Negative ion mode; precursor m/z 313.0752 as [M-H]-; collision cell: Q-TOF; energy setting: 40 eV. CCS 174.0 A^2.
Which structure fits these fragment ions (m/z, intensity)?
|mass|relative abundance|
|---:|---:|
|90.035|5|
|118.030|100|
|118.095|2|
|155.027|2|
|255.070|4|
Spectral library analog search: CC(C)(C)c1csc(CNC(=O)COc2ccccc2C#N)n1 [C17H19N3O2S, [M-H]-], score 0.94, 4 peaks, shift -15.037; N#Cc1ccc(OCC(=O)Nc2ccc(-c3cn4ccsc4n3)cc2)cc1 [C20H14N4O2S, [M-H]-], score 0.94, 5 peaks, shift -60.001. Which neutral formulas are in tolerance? C10H14F4N4OS (+0.1 ppm), C17H15ClN2O2 (+0.9 ppm), C7H15F5N4O2S (-3.5 ppm); 63 CHNOPSFCl formulas within 10 ppm. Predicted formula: C17H15ClN2O2. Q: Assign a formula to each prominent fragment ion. 255.070 C15H12ClN2-; 118.030 C7H4NO-; 90.035 C6H4N-. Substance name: N-(4-chloro-2,6-dimethylphenyl)-2-(4-cyanophenoxy)acetamide. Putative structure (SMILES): Cc1cc(Cl)cc(C)c1NC(=O)COc1ccc(C#N)cc1.
